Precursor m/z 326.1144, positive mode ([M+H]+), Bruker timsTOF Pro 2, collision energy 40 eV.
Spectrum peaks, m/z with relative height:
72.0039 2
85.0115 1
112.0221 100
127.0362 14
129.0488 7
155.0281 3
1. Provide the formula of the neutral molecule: C15H17F2N3OS
2. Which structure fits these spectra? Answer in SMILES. Cc1csc(CNC(=O)NC(C)Cc2c(F)cccc2F)n1
